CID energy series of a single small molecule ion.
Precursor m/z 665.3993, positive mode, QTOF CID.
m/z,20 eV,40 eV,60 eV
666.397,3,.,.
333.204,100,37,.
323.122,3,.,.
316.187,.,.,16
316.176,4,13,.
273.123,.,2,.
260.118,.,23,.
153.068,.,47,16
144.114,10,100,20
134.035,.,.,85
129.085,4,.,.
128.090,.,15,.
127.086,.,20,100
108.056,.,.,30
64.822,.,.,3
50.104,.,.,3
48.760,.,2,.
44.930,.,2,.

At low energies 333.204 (C16H25N6O2+) dominates the spectrum; 127.086 (C6H11N2O+) does so at high energies.
Precursor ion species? [2M+H]+. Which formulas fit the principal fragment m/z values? 333.204 C16H25N6O2+, 316.176 C16H22N5O2+, 144.114 C6H14N3O+, 134.035 C6H4N3O+, 127.086 C6H11N2O+, 108.056 C5H6N3+. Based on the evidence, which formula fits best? C16H24N6O2. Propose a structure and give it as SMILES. CC(C)(C)n1cc(C#N)cc1NC(=O)NC1CCN(C(N)=O)CC1.
